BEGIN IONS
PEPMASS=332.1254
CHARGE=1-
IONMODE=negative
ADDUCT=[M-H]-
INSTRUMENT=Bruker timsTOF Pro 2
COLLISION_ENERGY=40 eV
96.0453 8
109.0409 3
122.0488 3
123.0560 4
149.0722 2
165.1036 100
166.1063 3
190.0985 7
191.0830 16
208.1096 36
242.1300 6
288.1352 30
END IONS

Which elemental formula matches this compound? C16H19N3O5. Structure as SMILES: Cc1nc(C(C)(C)C)[nH]c(=O)c1C(=O)NCc1ccc(C(=O)O)o1.
